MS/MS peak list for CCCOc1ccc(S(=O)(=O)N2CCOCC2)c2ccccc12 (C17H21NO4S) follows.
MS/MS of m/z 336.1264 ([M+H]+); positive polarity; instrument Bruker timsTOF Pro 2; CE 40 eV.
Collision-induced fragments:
30-100% at m/z 143.0495 159.0444.
5-30% at m/z 115.0548 131.0495 185.0967.
0-5% at m/z 103.0545.
Collision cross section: 174.9
